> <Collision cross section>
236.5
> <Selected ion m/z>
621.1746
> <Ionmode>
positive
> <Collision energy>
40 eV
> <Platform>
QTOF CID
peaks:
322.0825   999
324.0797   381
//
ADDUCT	[2M+Na]+
NEUTRAL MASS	299.0924
FORMULA	C14H18ClNO4
